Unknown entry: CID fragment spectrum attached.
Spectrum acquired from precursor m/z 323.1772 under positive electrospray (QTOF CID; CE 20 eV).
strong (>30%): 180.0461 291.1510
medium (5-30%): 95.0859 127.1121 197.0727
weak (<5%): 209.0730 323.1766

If [M+H]+ is correct, the neutral compound is 323.1772 - 1.0073 = 322.1699 Da.
10 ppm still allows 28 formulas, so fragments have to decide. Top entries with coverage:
C10H23FN8OS -0.1 ppm, 100%
C17H23FN2O3 +2.0 ppm, 100%
C12H24ClFN6O +4.7 ppm, 93%
C20H22N2O2 +5.6 ppm, 100%
The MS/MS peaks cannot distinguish C17H23FN2O3 from C20H22N2O2. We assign C17H23FN2O3 (+2.0 ppm error, RDBE 7).
Fragment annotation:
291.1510 C16H20FN2O2+, loss of methanol (CH4O)
209.0730 C10H10FN2O2+, loss of C7H14O
197.0727 C9H10FN2O2+, loss of C8H14O
180.0461 C9H7FNO2+, loss of C8H17NO
127.1121 C8H15O+, loss of C9H9FN2O2
95.0859 C7H11+, loss of C10H13FN2O3
Structural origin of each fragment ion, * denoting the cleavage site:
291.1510 *C1(C)CC(NC(=O)c2ccc(F)c(NC(C)=O)c2)C1(C)C
209.0730 *C(*)NC(=O)c1ccc(F)c(NC(C)=O)c1
197.0727 *NC(=O)c1ccc(F)c(NC(C)=O)c1
180.0461 *C(=O)c1ccc(F)c(NC(C)=O)c1
Compound: COC1(C)CC(NC(=O)c2ccc(F)c(NC(C)=O)c2)C1(C)C; Formula: C17H23FN2O3
